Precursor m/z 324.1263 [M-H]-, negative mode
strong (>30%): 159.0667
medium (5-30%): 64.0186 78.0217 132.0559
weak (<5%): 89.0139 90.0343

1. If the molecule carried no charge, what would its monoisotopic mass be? 325.1339
2. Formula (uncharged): C17H16FN5O
3. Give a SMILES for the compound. c1cc2nnc(C3CC3)n2nc1C(=O)NCCc1ccc(F)cc1
4. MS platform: Orbitrap ID-X
5. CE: NCE 60
